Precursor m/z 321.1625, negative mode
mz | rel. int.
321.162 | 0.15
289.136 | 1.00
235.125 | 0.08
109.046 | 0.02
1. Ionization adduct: [M-H]-
2. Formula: C17H23FN2O3
3. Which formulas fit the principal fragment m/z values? 289.136 C16H18FN2O2-, 235.125 C13H16FN2O-
4. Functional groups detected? amide, methoxy, benzene ring, piperidine, aryl fluoride
5. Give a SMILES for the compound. COCCC(=O)N1CCC(NC(=O)c2ccc(F)cc2C)CC1
6. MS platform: Bruker timsTOF Pro 2
7. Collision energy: 20 eV
8. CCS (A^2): 183.8
